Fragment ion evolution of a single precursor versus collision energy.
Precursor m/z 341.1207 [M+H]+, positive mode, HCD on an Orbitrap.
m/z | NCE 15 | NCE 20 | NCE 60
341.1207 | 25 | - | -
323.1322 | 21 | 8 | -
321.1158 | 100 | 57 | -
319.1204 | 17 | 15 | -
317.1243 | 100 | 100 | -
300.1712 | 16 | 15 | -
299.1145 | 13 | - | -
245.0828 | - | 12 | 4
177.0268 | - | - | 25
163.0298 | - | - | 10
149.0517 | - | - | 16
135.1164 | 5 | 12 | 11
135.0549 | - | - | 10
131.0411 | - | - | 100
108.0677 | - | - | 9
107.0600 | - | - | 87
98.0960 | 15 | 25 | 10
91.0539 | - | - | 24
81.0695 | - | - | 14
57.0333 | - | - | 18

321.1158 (C15H15F2N4O2+) dominates at low energy and 131.0411 (C5H5F2N2+) at high energy.
For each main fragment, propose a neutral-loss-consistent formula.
321.1158 C15H15F2N4O2+, 245.0828 C12H10FN4O+, 177.0268 C6H4F3N2O+, 135.0549 C7H7N2O+, 131.0411 C5H5F2N2+, 107.0600 C6H7N2+, 57.0333 C3H5O+
From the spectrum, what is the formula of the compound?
C15H15F3N4O2
Candidate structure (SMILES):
CCC(=O)Nc1ccc(NC(=O)c2cc(C(F)(F)F)nn2C)cc1
